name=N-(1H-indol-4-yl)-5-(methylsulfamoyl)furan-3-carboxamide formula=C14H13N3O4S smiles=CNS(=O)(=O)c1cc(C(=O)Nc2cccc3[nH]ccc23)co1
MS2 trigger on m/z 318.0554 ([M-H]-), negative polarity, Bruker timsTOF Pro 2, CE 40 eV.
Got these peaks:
63.9621:265
64.9696:271
93.9968:999
131.0614:376
157.0402:906
167.0617:933
179.0634:101
195.0556:592
197.0709:151
211.0480:44
223.0494:69
225.0653:53
